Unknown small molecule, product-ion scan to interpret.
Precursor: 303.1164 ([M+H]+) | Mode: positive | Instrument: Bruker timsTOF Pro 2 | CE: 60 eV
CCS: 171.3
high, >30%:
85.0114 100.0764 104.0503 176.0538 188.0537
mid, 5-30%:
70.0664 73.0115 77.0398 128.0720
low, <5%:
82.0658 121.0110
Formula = C16H18N2O2S
Groups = carboxylic acid; tertiary amine; benzene ring; pyrrolidine; thiazole
Smiles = Cc1nc(-c2ccccc2)sc1CN1CCCC1C(=O)O
